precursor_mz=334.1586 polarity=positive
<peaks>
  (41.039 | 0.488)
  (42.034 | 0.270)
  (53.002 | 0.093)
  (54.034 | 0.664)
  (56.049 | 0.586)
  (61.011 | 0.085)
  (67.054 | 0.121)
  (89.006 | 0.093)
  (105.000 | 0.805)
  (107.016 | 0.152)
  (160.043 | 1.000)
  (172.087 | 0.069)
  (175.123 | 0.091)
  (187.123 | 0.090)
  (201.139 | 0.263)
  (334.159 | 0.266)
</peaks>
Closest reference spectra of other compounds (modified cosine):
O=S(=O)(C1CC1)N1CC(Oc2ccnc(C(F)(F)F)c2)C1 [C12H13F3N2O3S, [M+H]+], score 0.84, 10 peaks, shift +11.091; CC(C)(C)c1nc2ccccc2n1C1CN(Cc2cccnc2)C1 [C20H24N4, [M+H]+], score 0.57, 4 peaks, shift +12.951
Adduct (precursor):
[M+H]+
Q: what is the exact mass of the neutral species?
333.1511
Which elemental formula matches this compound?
C17H23N3O2S
Translate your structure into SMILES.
CC(C)(C)c1nc2ccccc2n1C1CN(S(=O)(=O)C2CC2)C1
MS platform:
Orbitrap ID-X
Energy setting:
NCE 45
